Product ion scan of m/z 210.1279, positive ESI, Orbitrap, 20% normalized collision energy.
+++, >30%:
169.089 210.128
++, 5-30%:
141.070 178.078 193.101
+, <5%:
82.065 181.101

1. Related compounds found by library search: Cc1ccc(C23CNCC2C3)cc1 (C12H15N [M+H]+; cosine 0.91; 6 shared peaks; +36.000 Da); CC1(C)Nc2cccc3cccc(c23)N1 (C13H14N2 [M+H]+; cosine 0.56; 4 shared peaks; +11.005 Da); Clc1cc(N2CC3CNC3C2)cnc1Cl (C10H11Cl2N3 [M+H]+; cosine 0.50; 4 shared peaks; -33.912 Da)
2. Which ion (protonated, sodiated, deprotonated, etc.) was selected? [M+H]+
3. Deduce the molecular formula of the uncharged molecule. C15H15N
4. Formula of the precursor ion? C15H16N+
5. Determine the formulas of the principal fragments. 193.101 C15H13+, 169.089 C12H11N+, 141.070 C11H9+
6. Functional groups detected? secondary amine, benzene ring, piperidine, pyrrolidine
7. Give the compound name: Centanafadine
8. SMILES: c1ccc2cc(C34CNCC3C4)ccc2c1
